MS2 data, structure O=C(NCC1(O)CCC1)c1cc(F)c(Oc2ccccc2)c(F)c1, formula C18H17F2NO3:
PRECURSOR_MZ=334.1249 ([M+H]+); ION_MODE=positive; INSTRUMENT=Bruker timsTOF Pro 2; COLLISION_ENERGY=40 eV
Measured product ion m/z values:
strong (>30%): 233.041 [C13H7F2O2+]
medium (5-30%): 157.010 [C7H3F2O2+] 177.051 [C11H7F2+] 205.046 [C12H7F2O+]
weak (<5%): 77.039 157.045 [C11H6F+]
CCS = 182.7
